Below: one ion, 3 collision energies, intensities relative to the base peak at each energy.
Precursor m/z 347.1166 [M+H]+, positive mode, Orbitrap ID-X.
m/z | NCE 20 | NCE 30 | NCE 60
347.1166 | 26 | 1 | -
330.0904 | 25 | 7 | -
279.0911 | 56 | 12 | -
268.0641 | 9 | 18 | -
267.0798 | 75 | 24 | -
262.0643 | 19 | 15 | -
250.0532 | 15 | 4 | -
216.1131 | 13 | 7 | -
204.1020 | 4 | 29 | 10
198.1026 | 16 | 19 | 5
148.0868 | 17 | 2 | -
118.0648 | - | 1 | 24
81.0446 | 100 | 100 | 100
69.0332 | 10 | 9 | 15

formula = C16H18N4O3S
smiles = O=S(=O)(NCc1ccn[nH]1)c1ccc2c(c1)N(C(=O)C1CC1)CC2
